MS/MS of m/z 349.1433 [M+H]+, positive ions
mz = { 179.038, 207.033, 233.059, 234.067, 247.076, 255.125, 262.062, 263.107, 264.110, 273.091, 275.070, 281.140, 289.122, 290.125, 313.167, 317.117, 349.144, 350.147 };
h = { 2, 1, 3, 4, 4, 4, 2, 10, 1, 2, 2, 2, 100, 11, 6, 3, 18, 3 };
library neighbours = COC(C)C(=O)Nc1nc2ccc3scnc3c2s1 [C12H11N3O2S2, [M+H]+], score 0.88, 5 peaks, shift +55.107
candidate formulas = C20H22F2OS (+0.2 ppm), C17H21ClN4O2 (+2.1 ppm), C15H26ClN2O3P (-2.7 ppm), C12H21ClF4N4O (+5.8 ppm); 83 CHNOPSFCl formulas within 10 ppm
formula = C17H21ClN4O2
groups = amide; methoxy; benzene ring; aryl chloride
smiles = COC(C)C(=O)Nc1cc(-c2nnc3n2CCCCC3)ccc1Cl
name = N-(2-chloro-5-{5H,6H,7H,8H,9H-[1,2,4]triazolo[4,3-a]azepin-3-yl}phenyl)-2-methoxypropanamide
instrument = Bruker timsTOF Pro 2
collision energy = 40 eV
ccs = 184.8
